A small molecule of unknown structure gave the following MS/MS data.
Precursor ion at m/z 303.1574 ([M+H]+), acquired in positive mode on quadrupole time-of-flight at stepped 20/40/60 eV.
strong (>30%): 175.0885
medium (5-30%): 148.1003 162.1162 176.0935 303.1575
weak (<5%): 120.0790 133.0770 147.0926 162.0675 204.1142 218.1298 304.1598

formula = C14H18N6O2
smiles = C(Cc1nc(N)no1)NC(=O)c1ccc(N2CCCC2)nc1
